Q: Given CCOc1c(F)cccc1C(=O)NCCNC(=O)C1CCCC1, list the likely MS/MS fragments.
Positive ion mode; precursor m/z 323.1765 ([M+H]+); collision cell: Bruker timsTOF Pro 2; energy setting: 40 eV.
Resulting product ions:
**> 30 %** 139.020 [C7H4FO2+]	139.056 [C8H8FO+]	182.062 [C9H9FNO2+]	210.093 [C11H13FNO2+]
**5–30 %** 69.070 [C5H9+]	111.025 [C6H4FO+]	140.107 [C8H14NO+]	149.040 [C9H6FO+]	167.051 [C9H8FO2+]
**≤ 5 %** 83.030 [C5H4F+]	91.054 [C7H7+]	109.045 [C7H6F+]
CCS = 178.1
